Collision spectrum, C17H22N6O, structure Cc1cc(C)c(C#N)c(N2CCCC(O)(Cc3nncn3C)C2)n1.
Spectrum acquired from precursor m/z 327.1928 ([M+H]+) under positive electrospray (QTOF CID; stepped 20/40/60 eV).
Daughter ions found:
(327.193 100)
(226.134 86)
(230.129 57)
(160.087 53)
(309.183 34)
(211.110 16)
(98.072 14)
(212.118 12)
(131.061 12)
(148.087 11)
(210.104 11)
(174.103 9)
(162.103 8)
(150.103 8)
(133.076 6)
(77.039 6)
CCS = 174.1
